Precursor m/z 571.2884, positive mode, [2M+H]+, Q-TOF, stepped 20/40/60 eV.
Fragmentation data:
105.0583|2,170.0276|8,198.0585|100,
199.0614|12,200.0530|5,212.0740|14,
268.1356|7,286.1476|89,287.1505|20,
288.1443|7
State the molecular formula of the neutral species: C14H23NO3S
Q: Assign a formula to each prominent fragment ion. 286.1476 C14H24NO3S+; 268.1356 C14H22NO2S+; 212.0740 C10H14NO2S+; 198.0585 C9H12NO2S+; 170.0276 C7H8NO2S+
functional_groups: sulfone; alcohol; aniline nitrogen; benzene ring
What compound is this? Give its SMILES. CCS(=O)(=O)c1ccc(NCC(O)C(C)(C)C)cc1
